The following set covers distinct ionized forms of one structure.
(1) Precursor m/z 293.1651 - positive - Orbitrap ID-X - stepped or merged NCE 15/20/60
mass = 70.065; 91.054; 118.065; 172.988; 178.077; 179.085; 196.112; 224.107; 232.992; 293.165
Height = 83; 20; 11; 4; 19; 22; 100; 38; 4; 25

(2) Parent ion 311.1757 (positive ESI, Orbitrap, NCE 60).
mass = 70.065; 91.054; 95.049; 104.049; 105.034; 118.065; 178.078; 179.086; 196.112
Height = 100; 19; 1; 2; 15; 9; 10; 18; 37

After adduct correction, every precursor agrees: 310.1684 from 293.1651 as [M+H-H2O]+; 310.1684 from 311.1757 as [M+H]+.
- Elemental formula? C19H22N2O2
- Annotated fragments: from the [M+H-H2O]+ precursor, 224.107 C15H14NO+; 196.112 C14H14N+; 179.085 C14H11+; 91.054 C7H7+; 70.065 C4H8N+
- Give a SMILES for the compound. O=C(NC(c1ccccc1)C(O)c1ccccc1)C1CCCN1
